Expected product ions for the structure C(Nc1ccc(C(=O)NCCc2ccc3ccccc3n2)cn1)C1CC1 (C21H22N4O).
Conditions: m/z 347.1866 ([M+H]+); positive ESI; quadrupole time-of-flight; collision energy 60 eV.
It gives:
Dominant [>30%]: [121.040 / 128.050 / 156.081]
Intermediate [5-30%]: [93.045 / 106.053 / 133.040 / 147.057 / 175.087]
